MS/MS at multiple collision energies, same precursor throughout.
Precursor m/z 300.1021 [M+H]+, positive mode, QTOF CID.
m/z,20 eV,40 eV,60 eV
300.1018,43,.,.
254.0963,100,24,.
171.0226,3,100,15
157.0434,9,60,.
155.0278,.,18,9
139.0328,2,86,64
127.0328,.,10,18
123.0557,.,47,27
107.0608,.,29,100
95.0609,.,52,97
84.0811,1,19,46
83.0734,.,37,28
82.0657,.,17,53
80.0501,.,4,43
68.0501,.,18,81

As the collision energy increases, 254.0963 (C11H16N3O2S+) gives way to 107.0608 (C6H7N2+) as the dominant ion.
Assigned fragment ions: 254.0963 C11H16N3O2S+, 171.0226 C6H7N2O2S+, 155.0278 C6H7N2OS+, 127.0328 C5H7N2S+, 107.0608 C6H7N2+, 95.0609 C5H7N2+, 84.0811 C5H10N+, 83.0734 C5H9N+. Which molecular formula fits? C12H17N3O4S. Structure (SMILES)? O=C(O)C1CCCCN1S(=O)(=O)c1cnc2n1CCC2.
